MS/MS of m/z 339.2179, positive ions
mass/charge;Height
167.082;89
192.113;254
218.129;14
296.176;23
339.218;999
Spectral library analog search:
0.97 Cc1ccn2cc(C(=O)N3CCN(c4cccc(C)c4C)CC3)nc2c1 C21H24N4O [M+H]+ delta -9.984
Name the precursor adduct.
[M+H]+
What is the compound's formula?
C20H26N4O
Fragment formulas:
192.113 C10H14N3O+
Functional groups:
amide; aniline nitrogen; benzene ring; piperazine; imidazole
Putative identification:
1-(2,3-DIMETHYLPHENYL)-4-{5H,6H,7H,8H-IMIDAZO[1,2-A]PYRIDINE-2-CARBONYL}PIPERAZINE
Proposed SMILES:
Cc1cccc(N2CCN(C(=O)c3cn4c(n3)CCCC4)CC2)c1C
Instrument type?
Orbitrap ID-X
Collision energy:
NCE 20
